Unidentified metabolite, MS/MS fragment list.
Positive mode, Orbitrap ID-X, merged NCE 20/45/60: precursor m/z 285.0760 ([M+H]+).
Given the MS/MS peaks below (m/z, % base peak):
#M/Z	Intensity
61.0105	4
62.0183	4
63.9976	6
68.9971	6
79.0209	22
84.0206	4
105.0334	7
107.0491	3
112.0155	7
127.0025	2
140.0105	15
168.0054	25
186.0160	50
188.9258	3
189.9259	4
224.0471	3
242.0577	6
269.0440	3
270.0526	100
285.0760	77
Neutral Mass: 284.0685
Precursor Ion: C16H13O5+
Fragments: 270.0526 C15H10O5+, 242.0577 C14H10O4+
Neutral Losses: CH3 (a methyl radical) to 270.0526
Formula: C16H12O5
Rdbe: 11
Class: O-methylated flavonoids
Np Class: Shikimates and Phenylpropanoids > Flavonoids
Groups: phenol; methoxy; benzene ring
Smiles: COc1c(O)cc2oc(-c3ccccc3)cc(=O)c2c1O
Name: Oroxylin A
Main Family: Lamiaceae
